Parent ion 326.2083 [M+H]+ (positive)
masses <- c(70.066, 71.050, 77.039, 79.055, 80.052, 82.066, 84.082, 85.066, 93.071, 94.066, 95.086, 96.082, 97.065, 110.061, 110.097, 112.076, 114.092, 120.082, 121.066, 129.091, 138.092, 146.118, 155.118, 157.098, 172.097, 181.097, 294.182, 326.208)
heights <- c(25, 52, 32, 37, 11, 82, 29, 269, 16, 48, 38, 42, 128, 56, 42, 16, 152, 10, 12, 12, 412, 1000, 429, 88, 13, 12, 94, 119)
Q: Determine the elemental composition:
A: C16H27N3O4
Q: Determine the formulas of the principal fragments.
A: 155.118 C8H15N2O+; 146.118 C7H16NO2+; 138.092 C8H12NO+; 114.092 C6H12NO+; 85.066 C5H9O+
Q: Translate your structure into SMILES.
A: COCC(NC(=O)NC1CCC(=O)NC12CCC2)C1CCCO1
Q: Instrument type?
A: Bruker timsTOF Pro 2
Q: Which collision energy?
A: stepped 20/40/60 eV
Q: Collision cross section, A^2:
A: 180.5
